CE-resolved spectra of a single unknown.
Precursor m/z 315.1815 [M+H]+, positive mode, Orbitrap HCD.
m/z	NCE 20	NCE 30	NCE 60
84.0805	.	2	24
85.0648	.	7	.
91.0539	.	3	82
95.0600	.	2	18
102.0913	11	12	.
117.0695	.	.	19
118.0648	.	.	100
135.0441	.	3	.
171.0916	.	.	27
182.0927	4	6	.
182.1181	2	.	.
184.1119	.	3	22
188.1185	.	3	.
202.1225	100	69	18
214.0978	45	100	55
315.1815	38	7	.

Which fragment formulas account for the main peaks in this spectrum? 214.0978 C12H12N3O+, 171.0916 C11H11N2+, 102.0913 C5H12NO+, 95.0600 C5H7N2+, 84.0805 C5H10N+
From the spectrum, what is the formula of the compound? C17H22N4O2
Structure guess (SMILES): Cc1nn(-c2ccccc2)c(C)c1NC(=O)NCC1CCCO1
